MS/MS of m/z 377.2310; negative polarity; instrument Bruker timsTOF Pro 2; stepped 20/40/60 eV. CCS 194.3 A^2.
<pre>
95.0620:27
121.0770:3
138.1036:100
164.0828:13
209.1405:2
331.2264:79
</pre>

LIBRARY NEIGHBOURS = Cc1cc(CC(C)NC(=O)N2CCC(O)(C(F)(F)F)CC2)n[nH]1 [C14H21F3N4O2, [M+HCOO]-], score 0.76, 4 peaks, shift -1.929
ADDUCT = [M+HCOO]-
CANDIDATE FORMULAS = C19H31F3O (+0.3 ppm), C17H28N6O (+1.0 ppm), C12H28F4N6 (+4.9 ppm), C19H37ClS (+7.1 ppm), C14H32N6OS (-9.1 ppm); 14 CHNOPSFCl formulas within 10 ppm
FORMULA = C17H28N6O
FRAGMENTS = 331.2264 C17H27N6O-, 138.1036 C7H12N3-, 95.0620 C5H7N2-
SMILES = CCc1nn(C)c(CC)c1CNC(=O)NC(C)Cc1cc(C)[nH]n1
